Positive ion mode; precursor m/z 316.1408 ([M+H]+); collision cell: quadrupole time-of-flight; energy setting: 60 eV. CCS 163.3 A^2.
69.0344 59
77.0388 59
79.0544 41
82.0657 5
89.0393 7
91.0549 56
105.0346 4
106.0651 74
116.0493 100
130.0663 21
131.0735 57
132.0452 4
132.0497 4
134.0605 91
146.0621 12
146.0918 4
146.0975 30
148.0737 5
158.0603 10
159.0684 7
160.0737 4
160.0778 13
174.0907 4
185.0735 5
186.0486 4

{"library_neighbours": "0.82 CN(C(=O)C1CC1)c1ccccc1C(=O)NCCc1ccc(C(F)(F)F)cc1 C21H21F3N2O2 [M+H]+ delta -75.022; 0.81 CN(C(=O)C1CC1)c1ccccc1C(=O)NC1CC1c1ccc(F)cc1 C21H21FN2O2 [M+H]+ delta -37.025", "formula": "C15H17N5O3", "groups": "amide, benzene ring", "smiles": "CN(C(=O)C1CC1)c1ccccc1C(=O)NCc1n[nH]c(=O)[nH]1", "name": "2-(N-methylcyclopropaneamido)-N-[(5-oxo-4,5-dihydro-1H-1,2,4-triazol-3-yl)methyl]benzamide"}
